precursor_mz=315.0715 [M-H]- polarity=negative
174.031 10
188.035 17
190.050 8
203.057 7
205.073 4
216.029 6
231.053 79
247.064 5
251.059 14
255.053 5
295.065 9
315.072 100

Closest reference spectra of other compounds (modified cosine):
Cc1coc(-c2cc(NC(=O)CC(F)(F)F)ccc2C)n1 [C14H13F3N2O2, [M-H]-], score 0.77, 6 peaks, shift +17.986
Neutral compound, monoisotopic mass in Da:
316.0783
Provide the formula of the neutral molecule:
C12H11F3N4O3
Assign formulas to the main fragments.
295.065 C12H9F2N4O3-, 255.053 C12H7N4O3-, 247.064 C11H8FN4O2-, 231.053 C10H7N4O3-, 205.073 C9H9N4O2-, 203.057 C9H7N4O2-, 174.031 C8H4N3O2-
Present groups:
amide, pyridine, pyrimidine, trifluoromethyl
2D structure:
n1cc(NC(=O)CC(F)(F)F)cc2c(=O)n(C)c(=O)n(C)c12
Instrument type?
Bruker timsTOF Pro 2
Energy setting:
stepped 20/40/60 eV
CCS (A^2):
165.7
